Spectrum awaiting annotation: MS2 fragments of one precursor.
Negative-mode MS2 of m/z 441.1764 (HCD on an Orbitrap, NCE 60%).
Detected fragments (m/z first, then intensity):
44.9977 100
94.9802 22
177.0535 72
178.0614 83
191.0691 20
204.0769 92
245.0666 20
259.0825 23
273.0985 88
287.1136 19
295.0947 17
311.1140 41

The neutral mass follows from [M+HCOO]- as 441.1764 - 44.9982 = 396.1782 Da.
formula_candidates=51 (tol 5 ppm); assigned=C21H24N4O4; error=-3.9 ppm; rdbe=12
Fragment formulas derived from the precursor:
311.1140 C16H15N4O3-, loss of C6H10O3
287.1136 C14H15N4O3-, loss of C8H10O3
273.0985 C13H13N4O3-, loss of C9H12O3
259.0825 C12H11N4O3-, loss of C10H14O3
245.0666 C11H9N4O3-, loss of C11H16O3
204.0769 C10H10N3O2-, loss of C12H15NO4
178.0614 C8H8N3O2-, loss of C14H17NO4
177.0535 C8H7N3O2-, loss of C14H18NO4
Fragment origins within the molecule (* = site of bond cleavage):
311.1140 *n1c(C(=O)NCc2ccccc2)cc2c(=O)n(C)c(=O)n(C)c21
245.0666 *CNC(=O)c1cc2c(=O)n(C)c(=O)n(C)c2n1C*
178.0614 *c1cc2c(=O)n(C)c(=O)n(C)c2n1*
177.0535 *c1cc2c(=O)n(C)c(=O)n(C)c2n1*
Everything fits Cn1c(=O)c2cc(C(=O)NCc3ccccc3)n(CC3CCCO3)c2n(C)c1=O, a C21H24N4O4 molecule.
